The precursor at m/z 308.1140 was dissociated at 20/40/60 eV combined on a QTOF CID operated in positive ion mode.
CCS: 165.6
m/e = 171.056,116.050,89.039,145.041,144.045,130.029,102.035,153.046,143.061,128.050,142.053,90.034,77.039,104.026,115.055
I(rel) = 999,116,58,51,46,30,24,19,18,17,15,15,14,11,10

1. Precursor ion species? [M+H]+
2. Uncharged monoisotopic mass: 307.1069
3. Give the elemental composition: C16H13N5O2
4. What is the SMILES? NC(=O)c1cccc(NC(=O)c2ccccc2-n2cccn2)n1
